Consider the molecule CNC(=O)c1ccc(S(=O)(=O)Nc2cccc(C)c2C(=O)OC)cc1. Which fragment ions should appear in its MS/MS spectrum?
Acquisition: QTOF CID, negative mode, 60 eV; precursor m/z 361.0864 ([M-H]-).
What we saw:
# >30%
180.082	237.103	93.035
# 5-30%
179.074	134.061	208.077	106.066	182.098	150.056	207.069	205.077
# <5%
132.045	148.041	92.051
Collision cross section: 186.3
